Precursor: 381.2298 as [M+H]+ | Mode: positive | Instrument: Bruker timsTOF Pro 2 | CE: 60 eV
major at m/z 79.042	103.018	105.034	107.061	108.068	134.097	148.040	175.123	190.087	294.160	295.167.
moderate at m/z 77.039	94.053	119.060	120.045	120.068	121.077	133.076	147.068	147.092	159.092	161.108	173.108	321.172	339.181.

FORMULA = C22H28N4O2
SMILES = CC(C)NC(=O)c1ccc(C(=O)NCC2CCN(c3ccncc3)CC2)cc1
